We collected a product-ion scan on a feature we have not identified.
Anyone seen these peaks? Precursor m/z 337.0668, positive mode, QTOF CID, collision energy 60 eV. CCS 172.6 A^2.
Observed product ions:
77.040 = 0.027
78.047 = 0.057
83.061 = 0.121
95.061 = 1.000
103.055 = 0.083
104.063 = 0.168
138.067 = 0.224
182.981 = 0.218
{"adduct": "[M+H]+", "formula": "C14H17BrN4O", "smiles": "c1(CNC(=O)NCc2cccc(C)c2Br)ccnn1C", "name": "1-[(2-bromo-3-methylphenyl)methyl]-3-[(1-methyl-1H-pyrazol-5-yl)methyl]urea"}
